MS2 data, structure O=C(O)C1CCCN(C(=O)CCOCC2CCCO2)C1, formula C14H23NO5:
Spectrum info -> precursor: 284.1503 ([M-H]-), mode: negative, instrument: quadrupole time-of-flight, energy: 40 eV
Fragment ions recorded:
30-100%: m/z 128.072 [C6H10NO2-]
5-30%: m/z 83.051 [C5H7O-]	101.061 [C5H9O2-]	138.093 [C8H12NO-]
0-5%: m/z 71.050 [C4H7O-]	126.092 [C7H12NO-]	182.082 [C9H12NO3-]	240.161 [C13H22NO3-]
CCS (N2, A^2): 167.3
